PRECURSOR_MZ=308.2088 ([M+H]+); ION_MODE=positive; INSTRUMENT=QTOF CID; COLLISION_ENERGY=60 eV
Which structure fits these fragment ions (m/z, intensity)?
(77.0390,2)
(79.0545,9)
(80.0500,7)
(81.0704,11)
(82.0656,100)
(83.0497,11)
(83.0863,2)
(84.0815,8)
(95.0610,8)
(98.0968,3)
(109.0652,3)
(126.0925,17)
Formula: C15H25N5O2
Smiles: [nH]1ncc(CCCNC(=O)N2CCC(CC(N)=O)CC2)c1C
